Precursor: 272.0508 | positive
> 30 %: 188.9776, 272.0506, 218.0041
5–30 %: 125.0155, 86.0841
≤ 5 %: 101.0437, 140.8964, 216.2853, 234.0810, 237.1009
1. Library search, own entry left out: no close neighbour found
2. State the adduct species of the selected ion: [M+H-NH3]+
3. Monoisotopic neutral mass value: 288.0699
4. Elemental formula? C12H17ClN2O2S
5. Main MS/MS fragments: 218.0041 C8H9ClNO2S+; 188.9776 C7H6ClO2S+; 125.0155 C7H6Cl+
6. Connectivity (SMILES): O=S(=O)(c1ccc(Cl)cc1C)N1CCCC(N)C1
7. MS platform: Bruker timsTOF Pro 2
8. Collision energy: 20 eV
9. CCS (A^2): 152.3
